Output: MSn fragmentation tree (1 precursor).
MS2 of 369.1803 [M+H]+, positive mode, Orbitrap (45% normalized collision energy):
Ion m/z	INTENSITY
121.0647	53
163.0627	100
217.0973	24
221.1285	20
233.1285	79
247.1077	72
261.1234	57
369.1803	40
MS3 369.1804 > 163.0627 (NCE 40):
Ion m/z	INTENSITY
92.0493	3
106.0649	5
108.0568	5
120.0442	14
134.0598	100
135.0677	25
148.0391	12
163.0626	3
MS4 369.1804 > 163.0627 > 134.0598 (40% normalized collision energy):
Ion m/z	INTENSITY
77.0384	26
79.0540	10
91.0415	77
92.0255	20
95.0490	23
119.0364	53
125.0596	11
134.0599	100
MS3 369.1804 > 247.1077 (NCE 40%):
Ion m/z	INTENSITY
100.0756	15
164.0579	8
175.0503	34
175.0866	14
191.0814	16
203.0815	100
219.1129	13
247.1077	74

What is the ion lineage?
C21H25N2O4+ -(C12H16NO2)-> C9H9NO2+ -(CHO)-> C8H8NO+
C21H25N2O4+ -(C8H10O)-> C13H15N2O3+
{"formula": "C21H24N2O4", "smiles": "O(CC(=O)Nc1ccc(N2CCCCC2=O)c(OC)c1)c1cccc(C)c1"}
